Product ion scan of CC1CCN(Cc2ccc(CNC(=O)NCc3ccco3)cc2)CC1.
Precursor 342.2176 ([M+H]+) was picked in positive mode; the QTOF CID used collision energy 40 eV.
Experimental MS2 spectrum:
BIG PEAKS: 81.034, 91.054, 119.073, 146.061. MID-SIZE PEAKS: 93.070, 96.044, 120.081, 139.051.
Collision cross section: 191.4
